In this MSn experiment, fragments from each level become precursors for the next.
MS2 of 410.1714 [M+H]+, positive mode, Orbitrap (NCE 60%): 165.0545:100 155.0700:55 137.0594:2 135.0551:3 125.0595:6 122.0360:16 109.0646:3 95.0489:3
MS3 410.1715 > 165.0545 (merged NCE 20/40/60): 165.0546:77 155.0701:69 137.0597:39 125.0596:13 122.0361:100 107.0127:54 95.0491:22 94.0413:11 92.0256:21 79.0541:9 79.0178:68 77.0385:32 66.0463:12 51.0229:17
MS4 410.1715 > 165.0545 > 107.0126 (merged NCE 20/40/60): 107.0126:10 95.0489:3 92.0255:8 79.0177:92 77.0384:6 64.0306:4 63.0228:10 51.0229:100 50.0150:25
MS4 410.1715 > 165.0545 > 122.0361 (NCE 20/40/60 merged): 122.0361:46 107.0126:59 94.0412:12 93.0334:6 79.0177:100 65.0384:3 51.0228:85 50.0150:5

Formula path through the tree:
C22H24N3O5+ -(C13H15N3O2)-> C9H9O3+ -(C3H6O)-> C6H3O2+
C22H24N3O5+ -(C13H15N3O2)-> C9H9O3+ -(C2H3O)-> C7H6O2+
FORMULA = C22H23N3O5
SMILES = COc1ccc(-c2noc(C3CCCN3C(=O)c3c(OC)cccc3OC)n2)cc1
NAME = 5-[1-(2,6-DIMETHOXYBENZOYL)PYRROLIDIN-2-YL]-3-(4-METHOXYPHENYL)-1,2,4-OXADIAZOLE
